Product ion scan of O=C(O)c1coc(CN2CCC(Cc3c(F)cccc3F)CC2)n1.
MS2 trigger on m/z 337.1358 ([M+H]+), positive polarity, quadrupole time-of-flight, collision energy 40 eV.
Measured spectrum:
70.066 7 C4H8N+
97.090 2 C6H11N+
127.036 19 C7H5F2+
181.083 2 C11H11F2+
224.125 100 C13H16F2N+
CCS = 180.9
